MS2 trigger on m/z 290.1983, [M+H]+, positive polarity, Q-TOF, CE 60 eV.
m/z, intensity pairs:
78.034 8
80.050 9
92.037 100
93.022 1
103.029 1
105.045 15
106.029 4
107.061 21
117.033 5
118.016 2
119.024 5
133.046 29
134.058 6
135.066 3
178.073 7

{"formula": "C15H23N5O", "smiles": "CCC(C)N(C(=O)c1cnc2c(c1)nnn2C)C(C)CC"}
